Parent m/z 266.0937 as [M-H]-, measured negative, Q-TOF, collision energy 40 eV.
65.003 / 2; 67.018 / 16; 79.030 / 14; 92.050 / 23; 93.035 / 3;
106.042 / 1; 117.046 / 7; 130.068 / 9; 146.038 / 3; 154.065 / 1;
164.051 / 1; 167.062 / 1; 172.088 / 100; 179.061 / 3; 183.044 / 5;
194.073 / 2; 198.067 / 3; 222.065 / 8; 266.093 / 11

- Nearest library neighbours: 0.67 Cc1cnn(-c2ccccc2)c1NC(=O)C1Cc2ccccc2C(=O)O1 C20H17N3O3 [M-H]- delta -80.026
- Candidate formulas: C15H13N3O2 (+0.7 ppm), C12H14FN3O3 (-3.5 ppm), C9H15F2N3O4 (-7.8 ppm), C8H18FN5S2 (+8.3 ppm), C7H18ClN7S (-8.7 ppm); 21 CHNOPSFCl formulas within 10 ppm
- Formula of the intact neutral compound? C15H13N3O2
- Structure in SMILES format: c1cc(C(=O)Nc2c(C)cnn2-c2ccccc2)co1
